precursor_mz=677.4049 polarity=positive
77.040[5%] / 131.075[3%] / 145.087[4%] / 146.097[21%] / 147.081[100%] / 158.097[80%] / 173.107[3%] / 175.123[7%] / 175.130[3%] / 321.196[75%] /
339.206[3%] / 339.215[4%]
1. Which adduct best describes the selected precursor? [2M+H]+
2. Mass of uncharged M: 338.1994
3. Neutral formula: C21H26N2O2
4. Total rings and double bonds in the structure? 10
5. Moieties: amide, alcohol, benzene ring, pyridine, piperidine
6. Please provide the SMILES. CC(C)c1ccc(C(=O)N2CCC(O)(Cc3ccccn3)CC2)cc1
7. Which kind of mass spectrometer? Bruker timsTOF Pro 2
8. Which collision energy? 60 eV
9. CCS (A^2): 277.9
